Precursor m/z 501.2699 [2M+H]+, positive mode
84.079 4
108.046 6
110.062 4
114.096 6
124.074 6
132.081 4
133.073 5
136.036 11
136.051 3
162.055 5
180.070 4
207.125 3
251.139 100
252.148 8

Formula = C13H18N2O3
Fragments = 251.139 C13H19N2O3+, 162.055 C9H8NO2+, 110.062 C6H8NO+, 108.046 C6H6NO+
Smiles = Cn1ccc(C(=O)N2CCOC(C)(C)C2)cc1=O
Instrument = Bruker timsTOF Pro 2
Collision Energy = 60 eV
Ccs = 225.1
